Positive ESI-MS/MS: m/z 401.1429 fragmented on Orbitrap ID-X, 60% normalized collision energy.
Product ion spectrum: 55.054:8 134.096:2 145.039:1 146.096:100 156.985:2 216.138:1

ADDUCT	[M+H]+
FORMULA	C22H22ClFN2O2
SMILES	c1cc2c(cc1CNC(=O)c1cc(F)ccc1Cl)CCCN2C(=O)C1CCC1
NAME	2-CHLORO-N-[(1-CYCLOBUTANECARBONYL-1,2,3,4-TETRAHYDROQUINOLIN-6-YL)METHYL]-5-FLUOROBENZAMIDE
